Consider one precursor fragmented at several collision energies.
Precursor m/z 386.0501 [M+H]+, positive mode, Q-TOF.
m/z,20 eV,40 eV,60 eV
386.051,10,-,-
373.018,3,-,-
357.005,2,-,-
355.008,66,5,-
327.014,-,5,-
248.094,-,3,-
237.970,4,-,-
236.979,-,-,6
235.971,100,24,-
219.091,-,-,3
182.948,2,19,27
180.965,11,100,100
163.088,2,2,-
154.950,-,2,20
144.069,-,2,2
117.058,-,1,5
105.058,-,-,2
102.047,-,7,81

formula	C18H16BrN3O2
smiles	CNC(=O)c1cccc(NCc2ncc(-c3cccc(Br)c3)o2)c1
